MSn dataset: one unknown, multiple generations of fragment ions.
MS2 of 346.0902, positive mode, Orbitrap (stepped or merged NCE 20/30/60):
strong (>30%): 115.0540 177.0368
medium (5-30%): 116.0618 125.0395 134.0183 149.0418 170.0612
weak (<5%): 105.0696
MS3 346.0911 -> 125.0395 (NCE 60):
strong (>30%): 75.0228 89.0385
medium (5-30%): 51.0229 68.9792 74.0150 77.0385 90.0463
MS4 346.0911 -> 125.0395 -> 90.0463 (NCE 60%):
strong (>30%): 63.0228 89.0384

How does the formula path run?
C18H17FNO3S+ -(C11H11NO2S)-> C7H6FO+ -(FO)-> C7H6+
Which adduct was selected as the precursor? [M+H]+. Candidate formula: C18H16FNO3S. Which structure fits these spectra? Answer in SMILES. O=C(COc1ccccc1F)NCCc1ccc(-c2ccoc2)s1.
